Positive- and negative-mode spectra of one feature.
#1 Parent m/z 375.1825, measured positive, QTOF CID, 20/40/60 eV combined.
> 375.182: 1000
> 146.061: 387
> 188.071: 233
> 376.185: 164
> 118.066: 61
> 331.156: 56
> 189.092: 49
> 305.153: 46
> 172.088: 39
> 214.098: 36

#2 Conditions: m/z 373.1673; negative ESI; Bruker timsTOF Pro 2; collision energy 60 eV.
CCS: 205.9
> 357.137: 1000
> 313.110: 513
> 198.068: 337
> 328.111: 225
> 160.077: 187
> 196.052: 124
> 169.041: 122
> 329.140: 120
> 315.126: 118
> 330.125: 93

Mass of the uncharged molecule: 374.1752 from 375.1825 as [M+H]+, 374.1746 from 373.1673 as [M-H]-.
1. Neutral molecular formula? C22H22N4O2
2. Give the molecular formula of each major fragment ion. from the [M-H]- precursor, 357.137 C21H17N4O2-; 328.111 C20H14N3O2-; 313.110 C19H13N4O-; 198.068 C11H8N3O-; 160.077 C10H10NO-
3. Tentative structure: CC(=O)N1CCc2cc(C(=O)Nc3ccc4nc(N(C)C)ccc4c3)ccc21
